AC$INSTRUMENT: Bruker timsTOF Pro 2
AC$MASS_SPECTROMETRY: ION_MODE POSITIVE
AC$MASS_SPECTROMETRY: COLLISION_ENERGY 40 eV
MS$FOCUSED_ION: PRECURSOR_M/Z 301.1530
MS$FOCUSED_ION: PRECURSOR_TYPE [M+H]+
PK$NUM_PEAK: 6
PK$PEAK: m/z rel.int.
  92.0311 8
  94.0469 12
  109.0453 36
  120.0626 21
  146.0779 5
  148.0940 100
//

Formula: C15H19F3N2O
Smiles: O=C(Cc1cccc(F)c1)NC1CCN(CC(F)F)CC1
